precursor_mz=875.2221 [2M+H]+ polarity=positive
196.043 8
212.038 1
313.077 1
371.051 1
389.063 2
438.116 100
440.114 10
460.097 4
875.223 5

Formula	C19H23N3O5S2
Fragments	196.043 C9H10NO2S+
Rdbe	10
Groups	amide; sulfonamide; benzene ring
Smiles	CNS(=O)(=O)c1ccc(C)c(C(=O)N2CCc3c(cccc3S(=O)(=O)NC)C2)c1
Instrument	Bruker timsTOF Pro 2
Collision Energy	stepped 20/40/60 eV
Ccs	266.6
